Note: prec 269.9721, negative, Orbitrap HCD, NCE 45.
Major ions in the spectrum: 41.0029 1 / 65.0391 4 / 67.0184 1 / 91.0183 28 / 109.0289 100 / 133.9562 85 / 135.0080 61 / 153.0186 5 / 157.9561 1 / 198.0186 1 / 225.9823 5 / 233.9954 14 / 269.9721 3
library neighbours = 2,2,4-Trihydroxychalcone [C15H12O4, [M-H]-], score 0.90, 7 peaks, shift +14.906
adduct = [M-H]-
formula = C11H7Cl2NO3
fragments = 233.9954 C11H5ClNO3-, 225.9823 C10H6Cl2NO-, 135.0080 C7H3O3-, 133.9562 C4H2Cl2N-, 109.0289 C6H5O2-, 91.0183 C6H3O-, 65.0391 C5H5-
class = Organic oxygen compounds / Organooxygen compounds
np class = Alkaloids / Proline alkaloids
smiles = O=C(c1cc(Cl)c(Cl)[nH]1)c1c(O)cccc1O
name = Pyoluteorin
main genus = Pseudomonas
